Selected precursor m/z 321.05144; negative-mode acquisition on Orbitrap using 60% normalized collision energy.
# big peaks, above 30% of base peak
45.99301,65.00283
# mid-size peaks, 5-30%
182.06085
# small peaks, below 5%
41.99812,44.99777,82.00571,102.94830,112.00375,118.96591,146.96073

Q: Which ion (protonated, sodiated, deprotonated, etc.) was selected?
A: [M-H]-
Q: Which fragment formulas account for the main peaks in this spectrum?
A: 182.06085 C12H8NO-, 65.00283 C4HO-, 45.99301 NO2-
Q: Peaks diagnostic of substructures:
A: 41.99812 = cyanate
Q: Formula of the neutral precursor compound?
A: C17H10N2O5
Q: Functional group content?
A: amide, nitro, benzene ring, furan
Q: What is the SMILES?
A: O=C(Nc1ccc2c(c1)oc1ccccc12)c1ccc([N+](=O)[O-])o1
